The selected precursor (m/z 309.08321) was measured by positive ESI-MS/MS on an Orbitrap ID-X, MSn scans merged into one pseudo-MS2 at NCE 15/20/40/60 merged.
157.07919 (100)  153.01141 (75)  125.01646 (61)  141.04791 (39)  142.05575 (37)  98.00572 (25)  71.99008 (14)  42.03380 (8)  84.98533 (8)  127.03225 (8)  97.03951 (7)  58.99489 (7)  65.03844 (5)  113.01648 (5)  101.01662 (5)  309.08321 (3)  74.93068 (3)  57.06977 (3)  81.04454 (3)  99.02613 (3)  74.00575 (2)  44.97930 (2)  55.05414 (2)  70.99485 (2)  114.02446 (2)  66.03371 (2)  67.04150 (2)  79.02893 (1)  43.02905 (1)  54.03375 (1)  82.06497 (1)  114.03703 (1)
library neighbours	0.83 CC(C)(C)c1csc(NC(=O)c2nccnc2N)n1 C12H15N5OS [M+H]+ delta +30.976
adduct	[M+H]+
candidate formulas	C13H16N4OS2 (-2.0 ppm), C12H15ClF6 (-2.3 ppm), C9H13FN4O7 (-2.9 ppm), C9H19ClF2N2O3S (-4.4 ppm); 35 CHNOPSFCl formulas within 5 ppm
formula	C13H16N4OS2
precursor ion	C13H17N4OS2+
diagnostic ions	57.06977 = butyl cation
smiles	CC(C)(C)c1csc(NC(=O)CSc2ncccn2)n1
